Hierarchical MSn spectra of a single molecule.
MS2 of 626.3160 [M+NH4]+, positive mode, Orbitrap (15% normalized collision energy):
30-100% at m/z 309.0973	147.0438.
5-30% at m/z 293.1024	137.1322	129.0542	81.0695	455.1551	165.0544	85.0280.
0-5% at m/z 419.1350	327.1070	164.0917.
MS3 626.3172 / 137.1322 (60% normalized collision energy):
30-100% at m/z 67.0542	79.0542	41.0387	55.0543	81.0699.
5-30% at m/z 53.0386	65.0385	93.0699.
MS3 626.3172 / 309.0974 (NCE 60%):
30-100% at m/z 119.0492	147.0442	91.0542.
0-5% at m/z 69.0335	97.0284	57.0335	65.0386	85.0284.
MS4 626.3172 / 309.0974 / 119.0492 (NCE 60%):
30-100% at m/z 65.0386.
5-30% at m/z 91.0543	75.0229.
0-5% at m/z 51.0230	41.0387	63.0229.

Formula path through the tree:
C31H48NO12+, minus C21H31NO12 gives C10H17+
C31H48NO12+, minus C16H31NO5 gives C15H17O7+, minus C7H10O6 gives C8H7O+
Question: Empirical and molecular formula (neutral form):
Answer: C31H44O12
Question: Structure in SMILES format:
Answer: C(C=C(C)CCC=C(C)C)OC1OC(CO)C(OC(=O)C=Cc2ccc(O)cc2)C(OC2OC(C)C(O)C(O)C2O)C1O
Question: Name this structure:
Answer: ligurobustoside C
